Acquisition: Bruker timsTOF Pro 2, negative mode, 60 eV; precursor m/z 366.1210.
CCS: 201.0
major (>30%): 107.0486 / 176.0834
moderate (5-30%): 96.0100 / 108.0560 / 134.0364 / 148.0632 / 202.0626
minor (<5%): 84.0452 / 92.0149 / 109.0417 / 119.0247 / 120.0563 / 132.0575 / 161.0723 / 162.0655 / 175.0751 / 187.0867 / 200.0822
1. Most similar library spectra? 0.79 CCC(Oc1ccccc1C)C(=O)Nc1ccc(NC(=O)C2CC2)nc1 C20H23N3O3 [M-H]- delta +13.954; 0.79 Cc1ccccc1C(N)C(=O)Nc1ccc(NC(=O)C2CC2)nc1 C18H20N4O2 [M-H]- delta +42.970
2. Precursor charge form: [M-H]-
3. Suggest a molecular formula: C18H17N5O4
4. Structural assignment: O=C(CCc1nc(-c2ccoc2)no1)Nc1ccc(NC(=O)C2CC2)nc1
